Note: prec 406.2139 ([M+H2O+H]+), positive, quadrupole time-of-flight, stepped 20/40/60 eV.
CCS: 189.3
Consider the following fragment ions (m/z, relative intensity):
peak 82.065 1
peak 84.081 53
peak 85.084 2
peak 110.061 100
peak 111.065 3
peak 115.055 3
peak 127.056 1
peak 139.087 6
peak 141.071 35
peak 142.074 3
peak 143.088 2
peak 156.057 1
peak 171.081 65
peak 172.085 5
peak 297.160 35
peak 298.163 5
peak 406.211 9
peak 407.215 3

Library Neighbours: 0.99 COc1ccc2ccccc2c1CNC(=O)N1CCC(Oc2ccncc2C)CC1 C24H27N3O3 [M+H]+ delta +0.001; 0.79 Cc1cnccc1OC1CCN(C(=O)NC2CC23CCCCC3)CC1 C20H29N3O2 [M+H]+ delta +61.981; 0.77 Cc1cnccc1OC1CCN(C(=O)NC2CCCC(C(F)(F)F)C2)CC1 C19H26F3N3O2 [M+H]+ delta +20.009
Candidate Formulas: C19H28F3N3S (+1.2 ppm), C21H29N3O2S (-5.1 ppm), C13H27F2N5O6 (+8.1 ppm); 75 CHNOPSFCl formulas within 10 ppm
Formula: C21H29N3O2S
Fragments: 171.081 C12H11O+; 141.071 C11H9+; 139.087 C7H11N2O+; 110.061 C6H8NO+; 84.081 C5H10N+
Smiles: COc1ccc(C2CCCCCN2C(=O)CNC(C)(C)c2nccs2)cc1
Name: 1-[2-(4-methoxyphenyl)azepan-1-yl]-2-{[2-(1,3-thiazol-2-yl)propan-2-yl]amino}ethan-1-one
